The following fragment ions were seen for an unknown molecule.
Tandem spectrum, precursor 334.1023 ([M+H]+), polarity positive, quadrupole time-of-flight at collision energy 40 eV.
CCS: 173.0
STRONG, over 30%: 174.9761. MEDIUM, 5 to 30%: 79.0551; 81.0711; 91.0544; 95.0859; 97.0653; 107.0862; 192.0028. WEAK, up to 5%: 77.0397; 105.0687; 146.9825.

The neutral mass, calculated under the [M+H]+ assumption, is 334.1023 - 1.0073 = 333.0950 Da.
Candidate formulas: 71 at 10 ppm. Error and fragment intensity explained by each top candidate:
C10H16ClN7O4 -0.6 ppm, 100%
C15H18ClF2NO3 +2.1 ppm, 100%
C14H18F2NO4P +2.6 ppm, 100%
C9H13F2N9OS +5.5 ppm, 100%
The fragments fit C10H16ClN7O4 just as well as C15H18ClF2NO3, but the true formula is C15H18ClF2NO3 (+2.1 ppm, RDBE 6).
Working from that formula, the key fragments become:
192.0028 C7H5ClF2NO+, loss of C8H14O2
174.9761 C7H2ClF2O+, loss of C8H17NO2
146.9825 C6H2ClF2+, loss of C9H17NO3
97.0653 C6H9O+, loss of C9H10ClF2NO2
95.0859 C7H11+, loss of C8H8ClF2NO3
91.0544 C7H7+, loss of C8H12ClF2NO3
81.0711 C6H9+, loss of C9H10ClF2NO3
Annotated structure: 4-chloro-2,5-difluoro-N-[3-hydroxy-1-(oxan-4-yl)propyl]benzamide (C15H18ClF2NO3), O=C(NC(CCO)C1CCOCC1)c1cc(F)c(Cl)cc1F
